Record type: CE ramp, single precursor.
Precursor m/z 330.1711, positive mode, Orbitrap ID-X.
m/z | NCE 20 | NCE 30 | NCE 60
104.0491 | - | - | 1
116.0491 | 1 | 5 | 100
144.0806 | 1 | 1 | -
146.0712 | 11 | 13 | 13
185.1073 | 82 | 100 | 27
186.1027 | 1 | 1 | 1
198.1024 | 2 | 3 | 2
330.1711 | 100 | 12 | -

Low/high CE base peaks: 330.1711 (C20H20N5+) / 116.0491 (C8H6N+).
Question: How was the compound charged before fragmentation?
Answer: [M+H]+
Question: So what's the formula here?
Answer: C20H19N5
Question: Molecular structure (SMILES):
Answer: N#Cc1ccc(CN2CCCC2c2nc(-c3ccccc3)n[nH]2)cc1
